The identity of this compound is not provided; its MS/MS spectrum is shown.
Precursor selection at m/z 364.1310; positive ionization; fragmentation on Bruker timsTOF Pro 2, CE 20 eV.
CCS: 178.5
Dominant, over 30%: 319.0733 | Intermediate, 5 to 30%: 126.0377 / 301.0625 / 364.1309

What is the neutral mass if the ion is [M+H]+? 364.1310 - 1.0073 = 363.1237 Da.
Accurate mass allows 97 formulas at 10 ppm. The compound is C15H20F3N3O2S (+2.5 ppm, 6 rings plus double bonds).
Sub-formulas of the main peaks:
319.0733 C13H14F3N2O2S+, loss of dimethylamine or ethylamine (C2H7N)
301.0625 C13H12F3N2OS+, loss of C2H9NO
126.0377 C6H8NS+, loss of C9H13F3N2O2
Here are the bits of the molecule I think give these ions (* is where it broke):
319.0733 *C(CNC(=O)C1CCC(C(F)(F)F)NC1=O)c1ccsc1
Spectrum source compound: CN(C)C(CNC(=O)C1CCC(C(F)(F)F)NC1=O)c1ccsc1, C15H20F3N3O2S.
